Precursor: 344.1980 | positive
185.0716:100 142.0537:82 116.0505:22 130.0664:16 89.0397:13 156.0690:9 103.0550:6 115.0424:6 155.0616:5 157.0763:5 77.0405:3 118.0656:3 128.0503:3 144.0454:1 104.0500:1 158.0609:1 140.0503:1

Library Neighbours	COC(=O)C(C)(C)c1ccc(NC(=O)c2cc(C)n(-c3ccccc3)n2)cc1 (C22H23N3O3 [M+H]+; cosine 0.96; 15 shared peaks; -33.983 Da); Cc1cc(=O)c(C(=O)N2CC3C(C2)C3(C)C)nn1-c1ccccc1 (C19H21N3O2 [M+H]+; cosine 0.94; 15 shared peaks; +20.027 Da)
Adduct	[M+H]+
Formula	C19H25N3O3
Fragments	185.0716 C11H9N2O+, 157.0763 C10H9N2+, 156.0690 C10H8N2+, 155.0616 C10H7N2+, 142.0537 C9H6N2+, 77.0405 C6H5+
Smiles	COCC1CN(C(=O)c2cc(C)n(-c3ccccc3)n2)CC(C)(C)O1
Instrument	Bruker timsTOF Pro 2
Collision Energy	60 eV
Ccs	186.6
